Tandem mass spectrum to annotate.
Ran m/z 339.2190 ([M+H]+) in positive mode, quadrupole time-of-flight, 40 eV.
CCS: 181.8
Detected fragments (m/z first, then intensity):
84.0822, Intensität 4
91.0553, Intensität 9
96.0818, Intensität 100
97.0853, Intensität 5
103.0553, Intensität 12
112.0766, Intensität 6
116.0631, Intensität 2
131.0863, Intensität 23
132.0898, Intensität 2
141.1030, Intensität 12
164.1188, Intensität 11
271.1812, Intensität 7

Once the [M+H]+ adduct is accounted for, M = 339.2190 - 1.0073 = 338.2117 Da.
Of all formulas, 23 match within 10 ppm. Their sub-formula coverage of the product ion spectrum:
C17H27FN4O2 -0.2 ppm, 94%
C18H31N2O2P -1.7 ppm, 94%
C20H26N4O +3.1 ppm, 96%
C13H23FN10 +7.7 ppm, 94%
Fragments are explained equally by C20H26N4O and C13H23FN10; identified formula C20H26N4O (+3.1 ppm, RDBE 10).
Assigned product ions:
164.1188 C9H14N3+, loss of C11H13NO
141.1030 C7H13N2O+, loss of C13H14N2
131.0863 C10H11+, loss of C10H16N4O
103.0553 C8H7+, loss of C12H20N4O
96.0818 C6H10N+, loss of C14H17N3O
Matched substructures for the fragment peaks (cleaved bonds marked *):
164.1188 *CN1CCCC1Cn1cccn1
131.0863 *CC1(c2ccccc2)CC1
96.0818 *CC1CCCN1C*
So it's C(C1CCCN1CC(=O)NCC1(c2ccccc2)CC1)n1cccn1, which fits C20H26N4O.
